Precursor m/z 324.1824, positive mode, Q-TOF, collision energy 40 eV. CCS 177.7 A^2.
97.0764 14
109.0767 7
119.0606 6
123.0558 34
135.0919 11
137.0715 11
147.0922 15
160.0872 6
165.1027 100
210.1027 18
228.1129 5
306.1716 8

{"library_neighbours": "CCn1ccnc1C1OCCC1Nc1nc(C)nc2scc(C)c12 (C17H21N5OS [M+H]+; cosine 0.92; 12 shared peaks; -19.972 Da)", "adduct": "[M+H]+", "neutral_mass": "323.1746", "candidate_formulas": "C18H21N5O (+1.6 ppm), C13H21F4N5 (+5.6 ppm), C16H31Cl2NO (-9.7 ppm); 23 CHNOPSFCl formulas within 10 ppm", "formula": "C18H21N5O", "fragments": "210.1027 C13H12N3+; 165.1027 C9H13N2O+; 123.0558 C6H7N2O+", "smiles": "CCn1ccnc1C1OCCC1Nc1ncnc2c(C)cccc12"}
